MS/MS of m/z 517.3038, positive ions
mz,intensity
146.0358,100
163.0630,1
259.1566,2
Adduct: [2M+H]+
Formula: C14H18N4O
Fragments: 146.0358 C7H4N3O+
Rdbe: 8
Smiles: CC1CCCCC1NC(=O)c1cnn2cccnc12
Name: N-(2-methylcyclohexyl)pyrazolo[1,5-a]pyrimidine-3-carboxamide
Instrument: Bruker timsTOF Pro 2
Collision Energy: 60 eV
Ccs: 235.3
